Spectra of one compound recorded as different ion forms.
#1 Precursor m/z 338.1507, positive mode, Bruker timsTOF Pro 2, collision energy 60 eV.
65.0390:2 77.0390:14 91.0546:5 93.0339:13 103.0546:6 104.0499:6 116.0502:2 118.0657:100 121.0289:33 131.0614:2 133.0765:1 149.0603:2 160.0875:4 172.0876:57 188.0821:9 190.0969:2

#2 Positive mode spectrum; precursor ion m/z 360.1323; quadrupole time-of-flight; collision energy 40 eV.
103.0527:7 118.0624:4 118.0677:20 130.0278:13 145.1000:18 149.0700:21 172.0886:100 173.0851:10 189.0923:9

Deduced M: 337.1434 from 338.1507 as [M+H]+, 337.1431 from 360.1323 as [M+Na]+.
Formula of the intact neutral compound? C19H19N3O3. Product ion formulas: from the [M+Na]+ precursor, 172.0886 C10H10N3+. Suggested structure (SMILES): n1(C)c(COC(=O)c2ccc(OCC)cc2)nnc1-c1ccccc1.
